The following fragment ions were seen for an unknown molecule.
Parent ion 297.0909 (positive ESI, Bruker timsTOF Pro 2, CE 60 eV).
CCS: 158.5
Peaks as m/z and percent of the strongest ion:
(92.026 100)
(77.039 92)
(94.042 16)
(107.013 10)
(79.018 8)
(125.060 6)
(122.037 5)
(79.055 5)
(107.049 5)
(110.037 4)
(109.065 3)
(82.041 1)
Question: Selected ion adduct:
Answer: [M+H]+
Question: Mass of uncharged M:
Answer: 296.0831
Question: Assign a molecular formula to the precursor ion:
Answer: C13H17N2O4S+
Question: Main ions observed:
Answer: 125.060 C7H9O2+, 122.037 C7H6O2+, 107.049 C7H7O+, 94.042 C6H6O+, 92.026 C6H4O+, 79.055 C6H7+, 77.039 C6H5+
Question: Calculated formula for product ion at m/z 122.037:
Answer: C7H6O2+
Question: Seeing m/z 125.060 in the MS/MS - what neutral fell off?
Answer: C6H8N2O2S
Question: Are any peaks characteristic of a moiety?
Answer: 77.039 = phenyl
Question: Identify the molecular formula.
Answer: C13H16N2O4S
Question: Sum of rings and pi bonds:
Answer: 7
Question: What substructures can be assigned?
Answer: methoxy; benzene ring; pyrazole
Question: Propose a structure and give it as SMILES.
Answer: COc1ccc(OC)c(S(=O)(=O)n2nc(C)cc2C)c1
